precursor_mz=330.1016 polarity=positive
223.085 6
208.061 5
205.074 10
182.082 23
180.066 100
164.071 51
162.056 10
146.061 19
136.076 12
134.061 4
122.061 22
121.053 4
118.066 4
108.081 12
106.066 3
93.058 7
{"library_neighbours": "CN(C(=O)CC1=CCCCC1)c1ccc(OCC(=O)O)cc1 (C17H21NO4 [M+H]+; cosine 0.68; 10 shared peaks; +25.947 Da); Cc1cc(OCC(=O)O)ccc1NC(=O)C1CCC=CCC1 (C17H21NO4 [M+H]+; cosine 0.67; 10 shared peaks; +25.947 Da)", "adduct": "[M+H]+", "candidate_formulas": "C15H21ClNO3P (-1.3 ppm), C14H19NO6S (+3.1 ppm), C10H18F3N5S2 (-3.8 ppm), C16H16N3O3P (+4.2 ppm), C14H20ClN3O2S (-6.5 ppm); 59 CHNOPSFCl formulas within 10 ppm", "formula": "C14H19NO6S", "name": "2-{3-methyl-4-[2-(propane-2-sulfonyl)acetamido]phenoxy}acetic acid", "smiles": "Cc1cc(OCC(=O)O)ccc1NC(=O)CS(=O)(=O)C(C)C", "instrument": "Bruker timsTOF Pro 2", "collision_energy": "40 eV", "ccs": "179.1"}
